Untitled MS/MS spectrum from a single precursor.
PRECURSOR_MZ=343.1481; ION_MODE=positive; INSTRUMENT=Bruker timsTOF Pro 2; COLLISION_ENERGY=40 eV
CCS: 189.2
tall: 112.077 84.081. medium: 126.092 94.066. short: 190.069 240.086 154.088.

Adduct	[M+H]+
Precursor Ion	C19H23N2O2S+
Fragments	126.092 C7H12NO+, 112.077 C6H10NO+, 94.066 C6H8N+, 84.081 C5H10N+
Formula	C19H22N2O2S
Rdbe	10
Groups	amide, benzene ring, piperidine, thiophene
Name	1-acetyl-N-[3-(3-methylthiophen-2-yl)phenyl]piperidine-4-carboxamide
Smiles	O=C(C)N1CCC(C(=O)Nc2cccc(-c3sccc3C)c2)CC1
